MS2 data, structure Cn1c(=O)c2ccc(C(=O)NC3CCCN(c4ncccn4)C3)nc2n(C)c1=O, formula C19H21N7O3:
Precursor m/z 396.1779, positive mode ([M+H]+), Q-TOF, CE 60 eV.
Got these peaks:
Strong [> 30 %]: 108.056 134.072 162.104
Medium [5–30 %]: 79.029 96.056 106.040 120.056 133.040
Weak [≤ 5 %]: 81.045 107.061 133.064 145.077 147.080 160.088 190.063
